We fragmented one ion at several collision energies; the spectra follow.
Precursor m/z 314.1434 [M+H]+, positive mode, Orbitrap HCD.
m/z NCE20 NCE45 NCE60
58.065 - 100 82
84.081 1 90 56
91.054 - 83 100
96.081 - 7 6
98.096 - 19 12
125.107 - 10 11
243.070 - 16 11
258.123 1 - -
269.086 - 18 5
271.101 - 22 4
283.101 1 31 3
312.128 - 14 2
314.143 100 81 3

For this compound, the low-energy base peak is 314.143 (C16H20N5S+) and the high-energy base peak is 91.054 (C7H7+).
Q: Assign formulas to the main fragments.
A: 283.101 C15H15N4S+, 271.101 C14H15N4S+, 269.086 C14H13N4S+, 243.070 C12H11N4S+, 98.096 C6H12N+, 91.054 C7H7+, 84.081 C5H10N+, 58.065 C3H8N+
Q: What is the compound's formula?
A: C16H19N5S
Q: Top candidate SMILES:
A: CN1CCCC(c2nnc3sc(Cc4ccccc4)nn23)C1
